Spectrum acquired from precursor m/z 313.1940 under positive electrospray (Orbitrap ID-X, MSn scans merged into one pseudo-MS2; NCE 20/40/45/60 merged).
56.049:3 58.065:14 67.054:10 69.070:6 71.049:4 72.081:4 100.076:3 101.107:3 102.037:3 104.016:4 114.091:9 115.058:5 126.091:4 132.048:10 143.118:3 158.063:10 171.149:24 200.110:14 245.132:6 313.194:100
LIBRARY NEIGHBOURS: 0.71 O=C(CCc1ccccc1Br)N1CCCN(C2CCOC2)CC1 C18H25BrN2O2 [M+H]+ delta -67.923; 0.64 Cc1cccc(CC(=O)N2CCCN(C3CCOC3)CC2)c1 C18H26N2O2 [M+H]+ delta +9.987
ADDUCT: [M+H]+
FORMULA: C16H28N2O2S
PRECURSOR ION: C16H29N2O2S+
FRAGMENTS: 200.110 C10H18NOS+; 171.149 C9H19N2O+; 58.065 C3H8N+
SMILES: C1CCN(C(=O)CSC2CCCC2)CCN1C1CCOC1
NAME: 2-(cyclopentylsulfanyl)-1-[4-(oxolan-3-yl)-1,4-diazepan-1-yl]ethan-1-one
